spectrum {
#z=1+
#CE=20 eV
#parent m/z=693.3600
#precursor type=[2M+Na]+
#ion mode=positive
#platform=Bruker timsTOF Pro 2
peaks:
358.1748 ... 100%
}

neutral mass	335.1845
formula	C17H25N3O4
